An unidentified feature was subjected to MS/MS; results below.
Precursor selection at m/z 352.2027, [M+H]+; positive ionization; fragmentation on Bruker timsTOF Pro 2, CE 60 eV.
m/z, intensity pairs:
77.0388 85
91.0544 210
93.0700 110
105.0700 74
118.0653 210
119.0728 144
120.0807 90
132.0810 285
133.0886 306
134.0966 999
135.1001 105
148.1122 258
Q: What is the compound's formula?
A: C21H25N3O2
Q: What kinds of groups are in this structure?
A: amide, aniline nitrogen, benzene ring
Q: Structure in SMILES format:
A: CN(C)c1cccc(CCC(=O)N2CC(C(N)=O)Cc3ccccc32)c1
